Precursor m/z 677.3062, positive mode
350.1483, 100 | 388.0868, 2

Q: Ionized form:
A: [2M+Na]+
Q: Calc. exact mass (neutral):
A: 327.1583
Q: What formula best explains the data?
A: C18H21N3O3
Q: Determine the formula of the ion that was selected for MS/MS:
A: C36H42N6NaO6+
Q: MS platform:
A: Bruker timsTOF Pro 2
Q: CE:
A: 40 eV
Q: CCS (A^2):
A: 259.3
